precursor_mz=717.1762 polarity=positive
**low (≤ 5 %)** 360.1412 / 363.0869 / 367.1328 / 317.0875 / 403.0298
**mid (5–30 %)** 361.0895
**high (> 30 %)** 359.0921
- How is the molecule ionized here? [2M+H]+
- What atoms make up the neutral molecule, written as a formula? C16H20Cl2N2O3
- MS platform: Bruker timsTOF Pro 2
- Collision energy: 20 eV
- Collision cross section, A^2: 249.4
